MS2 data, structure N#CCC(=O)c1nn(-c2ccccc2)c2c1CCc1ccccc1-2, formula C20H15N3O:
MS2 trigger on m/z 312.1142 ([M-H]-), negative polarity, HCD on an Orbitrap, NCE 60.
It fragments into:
- Large (> 30 %): 92.050; 218.096; 245.107
